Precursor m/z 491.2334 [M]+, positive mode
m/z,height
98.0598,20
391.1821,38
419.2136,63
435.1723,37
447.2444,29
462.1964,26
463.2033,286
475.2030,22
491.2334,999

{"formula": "C32H31N2O3+", "neutral_losses": "C2H4 (ethylene) to 463.2033", "smiles": "O=C(O)c1ccccc1C1=c2cc3c4c(c2Oc2c1cc1c5c2CCCN5CCC1)CCC[N+]=4CCC3", "instrument": "Orbitrap ID-X", "collision_energy": "NCE 20/60/75 merged"}
